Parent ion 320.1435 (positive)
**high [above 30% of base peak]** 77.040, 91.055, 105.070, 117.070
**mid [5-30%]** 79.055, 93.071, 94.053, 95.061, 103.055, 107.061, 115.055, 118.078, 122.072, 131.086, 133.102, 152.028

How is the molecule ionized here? [M+H]+. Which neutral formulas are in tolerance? C11H24F3N3S2 (-0.5 ppm), C16H18F5N (+0.9 ppm), C14H15F2N7 (+1.6 ppm), C16H21N3O2S (+2.4 ppm), C13H17N7O3 (-9.6 ppm); 43 CHNOPSFCl formulas within 10 ppm. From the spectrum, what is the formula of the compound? C16H21N3O2S. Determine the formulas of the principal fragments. 117.070 C9H9+, 95.061 C5H7N2+, 77.040 C6H5+. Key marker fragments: 77.040 = phenyl. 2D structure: Cc1cnc(CNS(=O)(=O)c2ccc(C(C)(C)C)cc2)nc1. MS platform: Bruker timsTOF Pro 2. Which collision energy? 60 eV. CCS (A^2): 183.0.
